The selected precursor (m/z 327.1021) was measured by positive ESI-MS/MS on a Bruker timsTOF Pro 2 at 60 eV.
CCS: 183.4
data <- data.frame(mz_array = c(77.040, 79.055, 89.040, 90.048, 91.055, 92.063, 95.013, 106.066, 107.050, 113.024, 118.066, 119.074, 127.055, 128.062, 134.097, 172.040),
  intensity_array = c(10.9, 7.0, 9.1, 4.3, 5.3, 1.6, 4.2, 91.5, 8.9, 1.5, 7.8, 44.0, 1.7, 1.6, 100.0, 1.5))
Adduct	[M+H]+
Formula	C14H18N2O5S
Smiles	CCNS(=O)(=O)c1ccc(CNC(=O)C2(C(=O)O)CC2)cc1
